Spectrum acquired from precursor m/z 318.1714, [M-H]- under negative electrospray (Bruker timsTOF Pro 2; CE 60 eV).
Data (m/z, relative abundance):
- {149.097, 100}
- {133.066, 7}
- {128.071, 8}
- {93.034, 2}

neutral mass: 319.1784
formula: C18H25NO4
smiles: CC(C)(C)c1ccccc1OCC(=O)N1CCC(C(=O)O)CC1
